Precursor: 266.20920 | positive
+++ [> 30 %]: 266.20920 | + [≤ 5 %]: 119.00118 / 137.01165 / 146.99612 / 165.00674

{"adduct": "[M+Na]+", "neutral_mass": "243.2198", "formula": "C14H29NO2", "class": "Alcohols and polyols", "groups": "amide; alcohol; long alkyl chain", "smiles": "OC(C)(C)CCCCCCCCCNC(C)=O", "instrument": "Orbitrap ID-X, MSn scans merged into one pseudo-MS2", "collision_energy": "stepped or merged NCE 20/30/40/60"}
